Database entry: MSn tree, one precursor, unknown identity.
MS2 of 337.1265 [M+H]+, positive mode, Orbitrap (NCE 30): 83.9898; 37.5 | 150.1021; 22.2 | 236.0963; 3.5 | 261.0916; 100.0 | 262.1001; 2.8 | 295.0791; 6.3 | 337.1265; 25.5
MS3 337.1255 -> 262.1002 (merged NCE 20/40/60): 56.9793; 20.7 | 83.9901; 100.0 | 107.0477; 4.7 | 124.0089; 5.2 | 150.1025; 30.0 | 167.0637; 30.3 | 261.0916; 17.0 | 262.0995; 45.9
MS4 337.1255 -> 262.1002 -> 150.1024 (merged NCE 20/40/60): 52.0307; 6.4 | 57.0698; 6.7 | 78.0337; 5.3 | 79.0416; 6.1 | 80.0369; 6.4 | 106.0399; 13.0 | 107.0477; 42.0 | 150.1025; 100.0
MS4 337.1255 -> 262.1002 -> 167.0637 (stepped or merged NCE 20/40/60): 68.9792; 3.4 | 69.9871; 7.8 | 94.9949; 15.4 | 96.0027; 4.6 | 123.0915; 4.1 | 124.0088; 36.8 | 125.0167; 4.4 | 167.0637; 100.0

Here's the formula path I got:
C14H21N6S2+ -(C3H7S)-> C11H14N6S+
Which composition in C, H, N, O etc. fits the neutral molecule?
C14H20N6S2
Compound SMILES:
CC(C)Cc1cc(-c2nn3c(CSC(C)C)nnc3s2)n[nH]1
